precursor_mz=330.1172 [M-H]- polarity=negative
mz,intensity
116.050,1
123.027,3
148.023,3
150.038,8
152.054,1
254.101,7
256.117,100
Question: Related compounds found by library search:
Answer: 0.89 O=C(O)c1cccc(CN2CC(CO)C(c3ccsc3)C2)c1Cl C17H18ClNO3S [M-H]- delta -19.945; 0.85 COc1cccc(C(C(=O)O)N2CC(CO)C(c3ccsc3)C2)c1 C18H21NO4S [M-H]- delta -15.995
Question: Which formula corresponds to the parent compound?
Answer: C18H21NO3S
Question: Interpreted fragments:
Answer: 256.117 C16H18NS-, 254.101 C16H16NS-, 150.038 C8H8NS-, 148.023 C8H6NS-, 123.027 C7H7S-
Question: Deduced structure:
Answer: c1cc(C2CN(C(C(=O)O)c3ccccc3C)CC2CO)cs1
Question: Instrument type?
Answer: Bruker timsTOF Pro 2
Question: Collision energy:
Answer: 20/40/60 eV combined
Question: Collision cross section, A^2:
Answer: 179.8
